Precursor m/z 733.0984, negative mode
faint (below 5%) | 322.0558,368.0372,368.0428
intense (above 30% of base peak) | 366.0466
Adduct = [2M-H]-
Formula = C16H14FNO6S
Smiles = Cc1ccc(F)cc1NS(=O)(=O)c1cc2c(c(C(=O)O)c1)OCCO2
Instrument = Bruker timsTOF Pro 2
Collision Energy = 20 eV
Ccs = 243.1
